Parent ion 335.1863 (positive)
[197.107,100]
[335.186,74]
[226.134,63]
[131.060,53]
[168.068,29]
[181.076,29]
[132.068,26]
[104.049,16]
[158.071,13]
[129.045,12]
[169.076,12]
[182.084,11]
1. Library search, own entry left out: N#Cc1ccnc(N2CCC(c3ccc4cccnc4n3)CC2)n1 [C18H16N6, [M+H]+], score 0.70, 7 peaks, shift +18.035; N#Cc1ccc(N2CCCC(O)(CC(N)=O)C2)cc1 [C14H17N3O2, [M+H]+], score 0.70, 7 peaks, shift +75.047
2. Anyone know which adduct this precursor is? [M+H]+
3. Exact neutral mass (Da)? 334.1794
4. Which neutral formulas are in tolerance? C16H27FO6 (-0.4 ppm), C20H22N4O (-1.0 ppm), C13H19FN10 (+3.6 ppm), C8H25F2N8O2P (-4.8 ppm); 16 CHNOPSFCl formulas within 5 ppm
5. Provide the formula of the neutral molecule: C20H22N4O
6. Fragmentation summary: 226.134 C14H16N3+, 197.107 C13H13N2+, 181.076 C12H9N2+, 168.068 C11H8N2+, 131.060 C8H7N2+
7. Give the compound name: 1-methyl-4-{[4-(1,8-naphthyridin-2-yl)piperidin-1-yl]methyl}-1,2-dihydropyridin-2-one
8. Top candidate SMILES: Cn1ccc(CN2CCC(c3ccc4cccnc4n3)CC2)cc1=O
9. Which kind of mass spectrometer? Orbitrap ID-X, MSn scans merged into one pseudo-MS2
10. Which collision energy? NCE 20/30/40/45/60 merged
